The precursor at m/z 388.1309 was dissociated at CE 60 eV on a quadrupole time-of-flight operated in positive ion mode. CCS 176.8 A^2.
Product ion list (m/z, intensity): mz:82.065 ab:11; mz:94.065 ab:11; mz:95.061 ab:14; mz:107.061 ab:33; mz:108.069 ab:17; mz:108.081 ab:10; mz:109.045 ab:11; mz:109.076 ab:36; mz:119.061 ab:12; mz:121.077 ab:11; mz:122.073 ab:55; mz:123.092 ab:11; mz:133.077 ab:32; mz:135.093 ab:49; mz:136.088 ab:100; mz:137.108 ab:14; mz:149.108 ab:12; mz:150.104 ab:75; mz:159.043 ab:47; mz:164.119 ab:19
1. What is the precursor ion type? [M+H]+
2. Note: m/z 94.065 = C6H8N+
3. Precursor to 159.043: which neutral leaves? C9H15N3O2S
4. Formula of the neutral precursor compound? C17H20F3N3O2S
5. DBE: 8
6. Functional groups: sulfonamide; benzene ring; pyrazole; trifluoromethyl
7. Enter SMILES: CN(C1CCCc2c1cnn2C)S(=O)(=O)Cc1cccc(C(F)(F)F)c1
